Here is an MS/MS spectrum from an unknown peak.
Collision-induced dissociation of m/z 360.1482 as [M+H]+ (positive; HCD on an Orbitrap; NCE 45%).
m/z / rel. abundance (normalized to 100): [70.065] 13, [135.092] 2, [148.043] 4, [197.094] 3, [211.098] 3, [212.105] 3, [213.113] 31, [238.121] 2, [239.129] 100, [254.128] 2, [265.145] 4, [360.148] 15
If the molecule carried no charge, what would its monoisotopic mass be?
359.1416
Parent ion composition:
C17H22N5O2S+
Annotate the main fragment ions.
239.129 C14H15N4+; 213.113 C12H13N4+; 70.065 C4H8N+
Looking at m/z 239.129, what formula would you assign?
C14H15N4+
Going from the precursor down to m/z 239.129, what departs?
C3H7NO2S
So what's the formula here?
C17H21N5O2S
Double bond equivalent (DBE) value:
10
Functional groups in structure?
sulfonamide, pyridine, pyrimidine
Which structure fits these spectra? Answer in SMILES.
CS(=O)(=O)NC1CC(Nc2nc(-c3cccnc3)nc3c2CCC3)C1
